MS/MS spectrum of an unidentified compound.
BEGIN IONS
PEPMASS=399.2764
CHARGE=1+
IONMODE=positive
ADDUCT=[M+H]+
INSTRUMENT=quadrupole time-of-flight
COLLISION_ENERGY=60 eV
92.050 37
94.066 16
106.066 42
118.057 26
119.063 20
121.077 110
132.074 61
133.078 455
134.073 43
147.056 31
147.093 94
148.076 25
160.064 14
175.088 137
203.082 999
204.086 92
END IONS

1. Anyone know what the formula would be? C23H34N4O2
2. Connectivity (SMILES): c1cc2c(cc1C(=O)N1CCCN(CC3CCCCC3)CC1)NC(=O)CCN2C
